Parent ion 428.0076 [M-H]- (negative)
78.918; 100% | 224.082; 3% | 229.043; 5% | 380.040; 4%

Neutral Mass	429.0147
Formula	C19H16BrN3O2S
Rdbe	13
Groups	amide, benzene ring, pyrazole, aryl bromide
Smiles	Cc1ccc(-n2nc3c(c2NC(=O)c2ccccc2Br)C[S+]([O-])C3)cc1
Instrument	Orbitrap ID-X
Collision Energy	NCE 45%
